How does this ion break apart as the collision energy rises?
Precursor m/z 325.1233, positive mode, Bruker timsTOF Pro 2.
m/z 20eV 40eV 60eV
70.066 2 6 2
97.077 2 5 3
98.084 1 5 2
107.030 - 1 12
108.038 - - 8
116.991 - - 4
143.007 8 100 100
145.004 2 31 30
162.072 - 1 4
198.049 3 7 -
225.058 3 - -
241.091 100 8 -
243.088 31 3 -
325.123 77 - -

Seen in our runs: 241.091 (C12H15ClFN2+) tops the low-energy scan, 143.007 (C7H5ClF+) tops the high-energy scan.
1. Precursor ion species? [M+H]+
2. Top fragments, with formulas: 241.091 C12H15ClFN2+; 143.007 C7H5ClF+; 107.030 C7H4F+
3. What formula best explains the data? C15H18ClFN4O
4. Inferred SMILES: Cc1nc(CN2CCN(Cc3ccc(F)cc3Cl)CC2)no1
